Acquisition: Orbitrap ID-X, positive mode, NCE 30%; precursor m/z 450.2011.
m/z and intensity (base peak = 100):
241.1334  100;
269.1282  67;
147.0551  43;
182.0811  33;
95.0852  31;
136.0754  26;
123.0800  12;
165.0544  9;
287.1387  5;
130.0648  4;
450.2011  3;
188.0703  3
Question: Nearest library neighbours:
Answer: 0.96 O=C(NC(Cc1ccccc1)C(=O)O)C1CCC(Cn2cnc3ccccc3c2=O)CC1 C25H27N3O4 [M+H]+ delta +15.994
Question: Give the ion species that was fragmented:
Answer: [M+H]+
Question: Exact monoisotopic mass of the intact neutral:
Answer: 449.1951
Question: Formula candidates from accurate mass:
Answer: C13H34Cl2N9O2P (-2.6 ppm), C25H27N3O5 (-2.8 ppm), C16H29FN7O5P (-3.0 ppm), C13H24F5N9O3 (+3.6 ppm), C19H33Cl2N5O3 (-4.9 ppm); 89 CHNOPSFCl formulas within 5 ppm
Question: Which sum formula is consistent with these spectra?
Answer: C25H27N3O5
Question: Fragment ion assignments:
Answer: 269.1282 C16H17N2O2+, 241.1334 C15H17N2O+, 147.0551 C8H7N2O+
Question: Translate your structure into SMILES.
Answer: O=C(NC(Cc1ccc(O)cc1)C(=O)O)C1CCC(Cn2cnc3ccccc3c2=O)CC1
